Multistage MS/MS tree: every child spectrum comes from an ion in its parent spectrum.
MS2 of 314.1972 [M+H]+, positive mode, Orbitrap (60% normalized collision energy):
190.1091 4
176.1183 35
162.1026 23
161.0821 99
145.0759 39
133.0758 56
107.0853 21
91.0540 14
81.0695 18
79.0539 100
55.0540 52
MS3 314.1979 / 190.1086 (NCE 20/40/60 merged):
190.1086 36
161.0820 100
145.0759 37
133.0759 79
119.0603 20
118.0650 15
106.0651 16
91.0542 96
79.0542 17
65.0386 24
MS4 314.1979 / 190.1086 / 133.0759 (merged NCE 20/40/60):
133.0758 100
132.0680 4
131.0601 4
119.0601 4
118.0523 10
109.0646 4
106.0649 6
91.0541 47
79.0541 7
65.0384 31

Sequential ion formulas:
C17H24N5O+, minus C8H12O gives C9H12N5+, minus CH3N3 gives C8H9N2+
Q: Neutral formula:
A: C17H23N5O
Q: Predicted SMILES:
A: Cc1ccc(-n2nnnc2CNC(=O)CCC2CCCC2)cc1
